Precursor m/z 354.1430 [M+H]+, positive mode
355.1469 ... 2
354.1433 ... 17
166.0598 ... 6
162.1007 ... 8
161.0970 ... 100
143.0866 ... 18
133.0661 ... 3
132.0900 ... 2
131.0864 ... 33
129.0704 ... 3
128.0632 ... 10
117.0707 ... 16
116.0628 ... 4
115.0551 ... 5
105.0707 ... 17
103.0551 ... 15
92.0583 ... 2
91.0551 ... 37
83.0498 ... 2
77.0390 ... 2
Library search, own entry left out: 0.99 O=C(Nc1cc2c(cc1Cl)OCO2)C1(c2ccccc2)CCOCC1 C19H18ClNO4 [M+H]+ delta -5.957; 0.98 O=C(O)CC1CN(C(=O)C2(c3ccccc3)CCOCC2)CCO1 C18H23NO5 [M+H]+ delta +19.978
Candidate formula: C17H18F3N3O2
Parent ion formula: C17H19F3N3O2+
Canonical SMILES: O=C(Nc1ccn(CC(F)(F)F)n1)C1(c2ccccc2)CCOCC1
Instrument: Bruker timsTOF Pro 2
Collision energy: stepped 20/40/60 eV
Collision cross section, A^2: 179.9
